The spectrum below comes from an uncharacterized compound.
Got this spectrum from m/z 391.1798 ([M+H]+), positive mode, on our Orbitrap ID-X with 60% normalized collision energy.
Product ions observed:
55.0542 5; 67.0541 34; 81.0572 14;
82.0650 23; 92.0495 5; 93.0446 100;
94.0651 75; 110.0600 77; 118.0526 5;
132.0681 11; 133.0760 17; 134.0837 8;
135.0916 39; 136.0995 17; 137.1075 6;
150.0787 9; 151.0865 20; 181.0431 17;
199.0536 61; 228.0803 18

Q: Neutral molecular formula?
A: C19H26N4O3S
Q: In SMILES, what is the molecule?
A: Cc1cccnc1OC1CCN(S(=O)(=O)c2c3c(nn2C)CCCC3)CC1
